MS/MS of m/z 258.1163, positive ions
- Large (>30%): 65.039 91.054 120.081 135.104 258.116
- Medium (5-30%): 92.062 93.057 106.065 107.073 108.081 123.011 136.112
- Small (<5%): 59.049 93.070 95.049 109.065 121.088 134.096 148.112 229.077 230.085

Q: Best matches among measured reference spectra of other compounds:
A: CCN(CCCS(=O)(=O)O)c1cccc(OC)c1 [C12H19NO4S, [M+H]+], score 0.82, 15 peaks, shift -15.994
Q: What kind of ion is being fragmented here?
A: [M+H]+
Q: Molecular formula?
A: C12H19NO3S
Q: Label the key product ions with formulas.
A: 135.104 C9H13N+; 120.081 C8H10N+; 91.054 C7H7+
Q: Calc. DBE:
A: 4
Q: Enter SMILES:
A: CCN(CCCS(=O)(=O)O)c1cccc(C)c1
Q: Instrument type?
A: Orbitrap ID-X, MSn scans merged into one pseudo-MS2
Q: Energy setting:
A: stepped or merged NCE 20/40/45/60
